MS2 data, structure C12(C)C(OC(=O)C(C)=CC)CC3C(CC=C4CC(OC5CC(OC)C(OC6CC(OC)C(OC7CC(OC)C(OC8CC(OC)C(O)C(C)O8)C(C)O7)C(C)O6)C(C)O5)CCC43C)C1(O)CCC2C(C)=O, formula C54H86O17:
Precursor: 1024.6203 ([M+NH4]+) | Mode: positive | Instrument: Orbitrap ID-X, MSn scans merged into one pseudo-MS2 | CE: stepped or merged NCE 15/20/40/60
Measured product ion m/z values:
+++, over 30%:
145.086 [C7H13O3+]; 97.065 [C6H9O+]
++, 5 to 30%:
313.217 [C21H29O2+]; 295.206; 239.128 [C13H19O4+]; 95.049 [C6H7O+]; 69.033 [C4H5O+]; 43.018 [C2H3O+]
